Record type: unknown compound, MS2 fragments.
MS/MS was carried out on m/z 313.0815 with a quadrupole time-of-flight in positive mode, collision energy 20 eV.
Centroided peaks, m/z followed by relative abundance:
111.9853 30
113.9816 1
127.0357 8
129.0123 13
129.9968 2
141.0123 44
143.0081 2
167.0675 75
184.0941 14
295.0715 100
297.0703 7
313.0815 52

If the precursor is [M+H]+, then M = 313.0815 - 1.0073 = 312.0742 Da.
Elemental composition C14H14F2N2O2S (-0.6 ppm, RDBE 8), picked from 71 formulas within 10 ppm.
Candidate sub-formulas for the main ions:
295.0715 C14H13F2N2OS+, loss of water (H2O)
184.0941 C10H12F2N+, loss of C4H3NO2S
167.0675 C10H9F2+, loss of C4H6N2O2S
127.0357 C7H5F2+, loss of C7H10N2O2S
111.9853 C4H2NOS+, loss of C10H13F2NO
Fragment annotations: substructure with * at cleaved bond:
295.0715 *CC(CNC(=O)c1cscn1)Cc1ccc(F)c(F)c1
184.0941 *CC(CN*)Cc1ccc(F)c(F)c1
167.0675 *CC(C*)Cc1ccc(F)c(F)c1
127.0357 *Cc1ccc(F)c(F)c1
What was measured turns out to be O=C(NCC(CO)Cc1ccc(F)c(F)c1)c1cscn1, i.e. C14H14F2N2O2S.
Configuration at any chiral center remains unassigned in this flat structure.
